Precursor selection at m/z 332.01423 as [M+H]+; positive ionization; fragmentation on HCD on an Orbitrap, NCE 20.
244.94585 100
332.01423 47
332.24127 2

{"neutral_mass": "331.0069", "formula": "C12H14INO2", "groups": "amide, benzene ring, morpholine", "name": "4-(3-iodo-4-methylbenzoyl)morpholine", "smiles": "Cc1ccc(C(=O)N2CCOCC2)cc1I"}
